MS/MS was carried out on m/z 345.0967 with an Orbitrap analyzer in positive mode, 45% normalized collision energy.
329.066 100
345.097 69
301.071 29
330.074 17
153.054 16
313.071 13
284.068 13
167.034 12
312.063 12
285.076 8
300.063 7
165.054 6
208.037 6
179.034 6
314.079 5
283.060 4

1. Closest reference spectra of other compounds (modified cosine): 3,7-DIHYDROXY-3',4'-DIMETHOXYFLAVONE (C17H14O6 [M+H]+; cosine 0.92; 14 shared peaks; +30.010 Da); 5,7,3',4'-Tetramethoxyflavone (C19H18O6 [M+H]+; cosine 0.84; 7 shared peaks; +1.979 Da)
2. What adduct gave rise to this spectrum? [M+H]+
3. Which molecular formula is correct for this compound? C18H16O7
4. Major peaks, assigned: 330.074 C17H14O7+, 329.066 C17H13O7+, 313.071 C17H13O6+, 301.071 C16H13O6+, 284.068 C16H12O5+
5. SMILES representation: O(C)c1ccc(-c2oc3cc(OC)cc(O)c3c(=O)c2O)cc1OC
6. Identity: Quercetin 3',4',7-trimethyl ether
